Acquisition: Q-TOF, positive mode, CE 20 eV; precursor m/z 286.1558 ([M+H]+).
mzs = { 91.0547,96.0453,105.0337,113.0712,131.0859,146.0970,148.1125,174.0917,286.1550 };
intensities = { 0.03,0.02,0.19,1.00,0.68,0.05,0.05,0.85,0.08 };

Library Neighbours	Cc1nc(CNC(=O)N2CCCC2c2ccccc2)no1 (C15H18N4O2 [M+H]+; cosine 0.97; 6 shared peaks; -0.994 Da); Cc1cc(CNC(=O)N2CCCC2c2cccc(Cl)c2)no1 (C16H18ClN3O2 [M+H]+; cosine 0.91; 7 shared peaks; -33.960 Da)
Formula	C16H19N3O2
Fragments	174.0917 C11H12NO+; 148.1125 C10H14N+; 146.0970 C10H12N+; 131.0859 C10H11+; 113.0712 C5H9N2O+
Smiles	Cc1cc(CNC(=O)N2CCCC2c2ccccc2)no1
